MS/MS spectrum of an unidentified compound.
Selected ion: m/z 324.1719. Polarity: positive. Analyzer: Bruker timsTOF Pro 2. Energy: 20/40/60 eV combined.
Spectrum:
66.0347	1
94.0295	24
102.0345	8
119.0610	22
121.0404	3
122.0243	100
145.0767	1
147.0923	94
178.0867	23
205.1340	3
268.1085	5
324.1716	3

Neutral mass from [M+H]+: 324.1719 - 1.0073 = 323.1646 Da.
26 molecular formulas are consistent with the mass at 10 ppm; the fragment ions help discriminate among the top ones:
C16H22FN3O3 +0.3 ppm, 98%
C19H21N3O2 +3.9 ppm, 100%
C14H22ClN7 +6.5 ppm, 100%
C16H25N3O2S -6.6 ppm, 98%
No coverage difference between C19H21N3O2 and C14H22ClN7 was observed; formula = C19H21N3O2 (+3.9 ppm, RDBE 11).
Taking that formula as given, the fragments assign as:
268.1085 C15H14N3O2+, loss of butene (C4H8)
178.0867 C10H12NO2+, loss of C9H10N2
147.0923 C9H11N2+, loss of C10H11NO2
122.0243 C6H4NO2+, loss of C13H18N2
119.0610 C7H7N2+, loss of C12H15NO2
102.0345 C7H4N+, loss of C12H18N2O2
94.0295 C5H4NO+, loss of C14H18N2O
The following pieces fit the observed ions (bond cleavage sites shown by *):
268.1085 *Oc1ncccc1C(=O)N(CC)c1cc(C#C)ccn1
178.0867 *C(=O)c1cccnc1OCC(C)C
147.0923 *N(CC)c1cc(C#C)ccn1
122.0243 *Oc1ncccc1C(*)=O
ID: C#Cc1ccnc(N(CC)C(=O)c2cccnc2OCC(C)C)c1  FORMULA: C19H21N3O2
